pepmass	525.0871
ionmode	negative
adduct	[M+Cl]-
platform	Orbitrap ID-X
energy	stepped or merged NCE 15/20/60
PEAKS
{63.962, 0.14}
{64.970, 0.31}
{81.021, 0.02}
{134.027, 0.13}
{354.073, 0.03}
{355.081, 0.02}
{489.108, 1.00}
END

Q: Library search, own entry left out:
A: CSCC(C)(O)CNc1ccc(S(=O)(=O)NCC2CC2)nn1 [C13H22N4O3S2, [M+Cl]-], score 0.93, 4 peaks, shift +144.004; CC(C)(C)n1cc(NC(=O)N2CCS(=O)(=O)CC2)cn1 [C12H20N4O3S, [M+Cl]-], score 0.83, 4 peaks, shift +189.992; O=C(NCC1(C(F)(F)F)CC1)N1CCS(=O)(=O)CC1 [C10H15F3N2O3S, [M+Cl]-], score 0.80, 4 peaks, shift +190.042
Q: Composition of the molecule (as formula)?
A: C24H21F3N2O4S
Q: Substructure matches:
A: ketone, sulfonamide, benzene ring, pyridine, pyrrolidine, trifluoromethyl
Q: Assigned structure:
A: O=C(Cn1cc(S(=O)(=O)N2CCCC2)ccc1=O)c1ccc(-c2cccc(C(F)(F)F)c2)cc1
Q: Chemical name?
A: TBOPP
